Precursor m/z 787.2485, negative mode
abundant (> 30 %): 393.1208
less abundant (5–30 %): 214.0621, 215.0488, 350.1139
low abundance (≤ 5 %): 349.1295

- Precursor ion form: [2M-H]-
- Chemical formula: C20H18N4O5
- Fragmentation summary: 393.1208 C20H17N4O5-; 350.1139 C19H16N3O4-; 214.0621 C11H8N3O2-
- Give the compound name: 1-(4-methoxyphenyl)-5-oxo-N-[4-(5-oxo-4,5-dihydro-1,2,4-oxadiazol-3-yl)phenyl]pyrrolidine-3-carboxamide
- Structure, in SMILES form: COc1ccc(N2CC(C(=O)Nc3ccc(-c4noc(=O)[nH]4)cc3)CC2=O)cc1
- MS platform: Bruker timsTOF Pro 2
- Energy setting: 60 eV
- CCS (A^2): 219.6
